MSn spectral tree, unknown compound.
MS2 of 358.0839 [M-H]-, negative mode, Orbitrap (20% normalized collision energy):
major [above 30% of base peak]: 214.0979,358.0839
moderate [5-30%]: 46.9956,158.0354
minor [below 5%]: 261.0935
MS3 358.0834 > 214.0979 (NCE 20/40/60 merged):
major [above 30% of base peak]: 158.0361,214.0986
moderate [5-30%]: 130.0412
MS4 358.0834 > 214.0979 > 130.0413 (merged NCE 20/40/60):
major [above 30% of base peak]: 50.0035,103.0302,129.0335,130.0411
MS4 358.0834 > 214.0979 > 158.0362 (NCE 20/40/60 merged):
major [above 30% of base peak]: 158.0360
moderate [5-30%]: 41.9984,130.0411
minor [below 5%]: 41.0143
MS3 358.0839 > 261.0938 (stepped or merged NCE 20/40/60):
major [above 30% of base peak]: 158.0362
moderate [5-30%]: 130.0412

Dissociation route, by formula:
C15H15F3N3O2S- -(C3H3F3OS)-> C12H12N3O- -(C5H8O)-> C7H4N3-
C15H15F3N3O2S- -(C3H3F3OS)-> C12H12N3O- -(C4H8)-> C8H4N3O-
C15H15F3N3O2S- -(C2F3O)-> C13H15N3OS-
{"formula": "C15H16F3N3O2S", "smiles": "CSCC(C)(C)C(=O)Nc1ccc(-c2noc(C(F)(F)F)n2)cc1"}
